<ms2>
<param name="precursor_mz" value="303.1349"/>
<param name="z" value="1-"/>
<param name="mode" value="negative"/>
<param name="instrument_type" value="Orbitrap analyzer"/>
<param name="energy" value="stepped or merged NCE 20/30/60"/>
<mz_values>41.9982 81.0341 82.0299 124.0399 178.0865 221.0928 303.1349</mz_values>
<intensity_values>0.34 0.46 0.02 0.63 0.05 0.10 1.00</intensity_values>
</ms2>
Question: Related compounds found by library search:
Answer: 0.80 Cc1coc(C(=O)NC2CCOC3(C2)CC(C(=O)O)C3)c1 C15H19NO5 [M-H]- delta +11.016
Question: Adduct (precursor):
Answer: [M-H]-
Question: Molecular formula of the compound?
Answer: C16H20N2O4
Question: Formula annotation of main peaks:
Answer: 221.0928 C11H13N2O3-; 178.0865 C10H12NO2-; 124.0399 C6H6NO2-; 81.0341 C5H5O-; 41.9982 CNO-
Question: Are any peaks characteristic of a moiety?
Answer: 41.9982 = cyanate
Question: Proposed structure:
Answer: Cc1occc1C(=O)NCCCCNC(=O)c1ccoc1C
